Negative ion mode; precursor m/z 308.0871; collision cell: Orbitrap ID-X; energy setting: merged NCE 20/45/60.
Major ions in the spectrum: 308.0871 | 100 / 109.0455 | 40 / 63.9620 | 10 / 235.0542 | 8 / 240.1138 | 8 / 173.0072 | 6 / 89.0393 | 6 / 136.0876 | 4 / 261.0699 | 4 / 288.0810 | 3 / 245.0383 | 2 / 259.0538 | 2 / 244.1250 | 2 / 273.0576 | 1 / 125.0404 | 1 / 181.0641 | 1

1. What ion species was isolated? [M-H]-
2. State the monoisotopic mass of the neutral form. 309.0947
3. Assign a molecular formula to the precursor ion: C14H15FN3O2S-
4. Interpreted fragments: 173.0072 C7H6FO2S-; 136.0876 C7H10N3-; 109.0455 C7H6F-; 89.0393 C7H5-; 63.9620 O2S-
5. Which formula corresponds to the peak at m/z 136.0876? C7H10N3-
6. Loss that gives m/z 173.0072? C7H9N3
7. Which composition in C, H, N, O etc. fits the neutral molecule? C14H16FN3O2S
8. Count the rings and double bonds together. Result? 8
9. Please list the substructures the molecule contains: aniline nitrogen; sulfonamide; benzene ring; pyrazole; aryl fluoride
10. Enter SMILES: c1(S(=O)(=O)Nc2c3c(nn2C)CCC3)ccc(C)cc1F
